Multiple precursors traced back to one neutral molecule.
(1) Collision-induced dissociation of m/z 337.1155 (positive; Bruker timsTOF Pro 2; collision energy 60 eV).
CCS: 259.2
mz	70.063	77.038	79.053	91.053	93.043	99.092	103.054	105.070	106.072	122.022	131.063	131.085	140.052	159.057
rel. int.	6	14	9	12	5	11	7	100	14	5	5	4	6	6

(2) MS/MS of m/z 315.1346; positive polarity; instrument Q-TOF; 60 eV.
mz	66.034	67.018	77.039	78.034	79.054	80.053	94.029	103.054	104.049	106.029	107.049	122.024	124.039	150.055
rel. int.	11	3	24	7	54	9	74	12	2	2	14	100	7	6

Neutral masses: 314.1263 from 337.1155 as [M+Na]+, 314.1273 from 315.1346 as [M+H]+.
Q: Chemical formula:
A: C17H18N2O4
Q: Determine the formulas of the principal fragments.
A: from the [M+Na]+ precursor, 159.057 C9H7N2O+, 131.063 C8H7N2+, 105.070 C8H9+, 103.054 C8H7+, 77.038 C6H5+
Q: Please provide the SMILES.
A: CCOc1ncccc1C(=O)NC(CC(=O)O)c1ccccc1
